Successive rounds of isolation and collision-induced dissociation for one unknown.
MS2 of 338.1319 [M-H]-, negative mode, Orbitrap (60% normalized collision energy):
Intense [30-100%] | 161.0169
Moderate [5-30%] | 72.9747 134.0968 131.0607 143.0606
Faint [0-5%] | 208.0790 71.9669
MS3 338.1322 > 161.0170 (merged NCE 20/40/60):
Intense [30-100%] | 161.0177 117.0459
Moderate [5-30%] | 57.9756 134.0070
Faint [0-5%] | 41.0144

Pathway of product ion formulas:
C19H20N3OS- -(C11H15NO)-> C8H5N2S-
Question: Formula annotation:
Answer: C19H21N3OS
Question: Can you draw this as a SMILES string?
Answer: C(SCC(=O)Nc1c(C)cc(C)cc1C)c1nc2ccccc2[nH]1
